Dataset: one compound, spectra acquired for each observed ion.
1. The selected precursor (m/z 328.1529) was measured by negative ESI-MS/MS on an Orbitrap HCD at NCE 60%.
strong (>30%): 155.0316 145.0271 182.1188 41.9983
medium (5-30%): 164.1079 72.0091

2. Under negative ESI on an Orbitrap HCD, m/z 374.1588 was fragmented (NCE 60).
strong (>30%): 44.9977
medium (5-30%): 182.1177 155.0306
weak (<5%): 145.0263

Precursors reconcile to 329.1602 from 328.1529 as [M-H]-; 329.1606 from 374.1588 as [M+HCOO]-.
Deduce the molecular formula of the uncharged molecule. C17H22F3NO2
Elucidated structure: O=C(CC1CCCCC1)NCC(O)c1ccc(C(F)(F)F)cc1
